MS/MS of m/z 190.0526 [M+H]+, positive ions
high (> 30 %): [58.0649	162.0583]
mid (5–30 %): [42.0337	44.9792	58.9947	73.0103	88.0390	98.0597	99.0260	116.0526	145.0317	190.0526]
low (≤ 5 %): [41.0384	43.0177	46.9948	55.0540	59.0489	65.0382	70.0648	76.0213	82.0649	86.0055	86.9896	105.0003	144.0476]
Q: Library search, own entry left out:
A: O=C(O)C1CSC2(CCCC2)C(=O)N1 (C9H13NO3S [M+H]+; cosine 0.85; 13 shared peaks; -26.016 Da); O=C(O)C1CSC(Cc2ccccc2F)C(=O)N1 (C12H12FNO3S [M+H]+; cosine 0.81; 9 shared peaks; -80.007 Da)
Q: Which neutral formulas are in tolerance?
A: C8H4FN5 (+1.3 ppm), C4H9F2NO5 (+2.4 ppm), C7H11NO3S (-3.4 ppm), C5H5F2N5O (-4.7 ppm)
Q: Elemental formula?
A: C7H11NO3S
Q: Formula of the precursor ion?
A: C7H12NO3S+
Q: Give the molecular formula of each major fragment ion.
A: 162.0583 C6H12NO2S+; 145.0317 C6H9O2S+; 116.0526 C5H10NS+; 99.0260 C5H7S+; 98.0597 C5H8NO+; 73.0103 C3H5S+; 58.9947 C2H3S+; 58.0649 C3H8N+
Q: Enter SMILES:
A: CC1(C)SCC(C(=O)O)NC1=O
Q: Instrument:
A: Orbitrap ID-X
Q: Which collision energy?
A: NCE 20/30/60 merged
